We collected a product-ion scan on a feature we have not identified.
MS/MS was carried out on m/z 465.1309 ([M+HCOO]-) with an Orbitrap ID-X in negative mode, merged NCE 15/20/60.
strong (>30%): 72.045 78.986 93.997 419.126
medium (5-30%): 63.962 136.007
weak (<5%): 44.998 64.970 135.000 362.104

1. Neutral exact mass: 420.1331
2. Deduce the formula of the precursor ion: C19H24F3N2O6S-
3. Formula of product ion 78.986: CH3O2S-
4. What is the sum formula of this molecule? C18H23F3N2O4S
5. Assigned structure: C(=O)(CS(=O)(=O)C1CCN(C(=O)CCc2ccc(C(F)(F)F)cc2)CC1)NC
